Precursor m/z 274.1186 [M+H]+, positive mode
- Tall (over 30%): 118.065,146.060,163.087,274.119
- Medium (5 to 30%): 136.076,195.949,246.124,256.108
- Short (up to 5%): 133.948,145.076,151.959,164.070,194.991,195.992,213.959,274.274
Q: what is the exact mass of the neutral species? 273.1113
Based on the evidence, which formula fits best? C14H15N3O3
Structural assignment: O=C1CCC(NC(=O)C2CCc3cccnc32)C(=O)N1
Instrument: Orbitrap ID-X
Collision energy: NCE 20%
